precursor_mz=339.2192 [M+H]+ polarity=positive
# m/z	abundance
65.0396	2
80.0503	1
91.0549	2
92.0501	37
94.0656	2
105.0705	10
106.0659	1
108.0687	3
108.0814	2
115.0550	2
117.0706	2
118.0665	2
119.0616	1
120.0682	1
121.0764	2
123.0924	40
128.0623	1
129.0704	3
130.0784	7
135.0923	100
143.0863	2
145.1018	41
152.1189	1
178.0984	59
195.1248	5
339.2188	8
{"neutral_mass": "338.2107", "formula": "C20H26N4O", "fragments": "178.0984 C9H12N3O+; 145.1018 C11H13+; 135.0923 C8H11N2+; 123.0924 C7H11N2+; 92.0501 C6H6N+", "smiles": "C1CCC(NC(=O)NCc2cccnc2N(C)C)c2cc(C)ccc21", "instrument": "Bruker timsTOF Pro 2", "collision_energy": "20/40/60 eV combined", "ccs": "187.1"}
